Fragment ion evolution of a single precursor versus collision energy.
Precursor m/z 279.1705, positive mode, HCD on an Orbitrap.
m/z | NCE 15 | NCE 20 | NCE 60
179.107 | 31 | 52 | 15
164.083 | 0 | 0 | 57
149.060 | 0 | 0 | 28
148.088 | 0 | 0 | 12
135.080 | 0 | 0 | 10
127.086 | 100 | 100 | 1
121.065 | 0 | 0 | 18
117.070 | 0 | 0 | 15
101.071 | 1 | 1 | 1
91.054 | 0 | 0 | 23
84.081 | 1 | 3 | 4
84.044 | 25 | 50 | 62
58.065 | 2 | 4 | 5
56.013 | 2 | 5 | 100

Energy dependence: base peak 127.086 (C6H11N2O+) at low CE -> 56.013 (C2H2NO+) at high CE.
What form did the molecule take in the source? [M+H]+
Major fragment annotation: 179.107 C11H15O2+; 164.083 C10H12O2+; 149.060 C9H9O2+; 148.088 C10H12O+; 135.080 C9H11O+; 127.086 C6H11N2O+; 121.065 C8H9O+; 117.070 C9H9+
Suggest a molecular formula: C15H22N2O3
Putative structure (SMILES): COc1cc(C)c(C(C)NC(=O)N2CCC2)cc1OC
